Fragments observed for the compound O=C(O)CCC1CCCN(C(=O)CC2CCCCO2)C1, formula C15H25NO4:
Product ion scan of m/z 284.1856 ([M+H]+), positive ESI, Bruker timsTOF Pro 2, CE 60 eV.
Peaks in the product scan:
strong (>30%): 96.081 [C6H10N+] 105.069 [C8H9+] 79.055 [C6H7+]
medium (5-30%): 91.056 [C7H7+] 93.071 [C7H9+] 77.037 [C6H5+]
